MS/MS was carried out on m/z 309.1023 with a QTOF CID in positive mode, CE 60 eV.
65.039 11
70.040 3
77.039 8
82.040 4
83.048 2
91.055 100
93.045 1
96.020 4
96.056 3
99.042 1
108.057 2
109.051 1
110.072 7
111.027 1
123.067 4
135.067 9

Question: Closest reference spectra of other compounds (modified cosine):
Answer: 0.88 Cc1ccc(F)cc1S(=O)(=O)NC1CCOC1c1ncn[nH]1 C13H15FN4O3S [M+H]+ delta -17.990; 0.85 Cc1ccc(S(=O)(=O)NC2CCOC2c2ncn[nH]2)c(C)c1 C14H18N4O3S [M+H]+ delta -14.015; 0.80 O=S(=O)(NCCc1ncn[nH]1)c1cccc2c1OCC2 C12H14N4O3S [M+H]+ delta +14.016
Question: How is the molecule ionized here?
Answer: [M+H]+
Question: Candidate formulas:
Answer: C10H17FN4O4S (-1.4 ppm), C13H16N4O3S (+2.3 ppm), C10H15ClF2N6O (-4.4 ppm), C9H20F3N2O2PS (+4.9 ppm), C12H21Cl2F3O (+9.3 ppm); 54 CHNOPSFCl formulas within 10 ppm
Question: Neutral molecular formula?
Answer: C13H16N4O3S
Question: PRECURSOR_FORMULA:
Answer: C13H17N4O3S+
Question: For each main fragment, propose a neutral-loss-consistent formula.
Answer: 135.067 C6H7N4+, 110.072 C5H8N3+, 96.020 C3H2N3O+, 91.055 C7H7+, 77.039 C6H5+
Question: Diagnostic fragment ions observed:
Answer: 77.039 = phenyl
Question: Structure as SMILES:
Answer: Cc1ccccc1S(=O)(=O)NC1CCOC1c1ncn[nH]1
